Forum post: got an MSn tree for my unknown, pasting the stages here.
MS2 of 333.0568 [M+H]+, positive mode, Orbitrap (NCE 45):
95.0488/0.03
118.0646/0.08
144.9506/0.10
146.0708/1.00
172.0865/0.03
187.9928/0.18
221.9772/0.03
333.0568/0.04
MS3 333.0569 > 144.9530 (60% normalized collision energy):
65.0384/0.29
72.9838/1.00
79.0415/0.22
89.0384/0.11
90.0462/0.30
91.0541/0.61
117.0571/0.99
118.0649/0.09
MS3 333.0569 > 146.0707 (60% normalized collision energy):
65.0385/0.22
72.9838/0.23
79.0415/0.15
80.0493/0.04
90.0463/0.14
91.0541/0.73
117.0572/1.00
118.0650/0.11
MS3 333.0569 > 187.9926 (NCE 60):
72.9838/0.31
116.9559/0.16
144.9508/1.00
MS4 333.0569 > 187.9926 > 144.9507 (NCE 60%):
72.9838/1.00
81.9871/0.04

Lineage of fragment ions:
C15H14ClN4OS+ -(C7H6ClNOS)-> C8H8N3+
C15H14ClN4OS+ -(C8H7N3)-> C7H7ClNOS+ -(C2H5N)-> C5H2ClOS+
Based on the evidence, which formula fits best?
C15H13ClN4OS
Deduced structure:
O=C(NCCn1ccc(-c2ccncc2)n1)c1ccc(Cl)s1
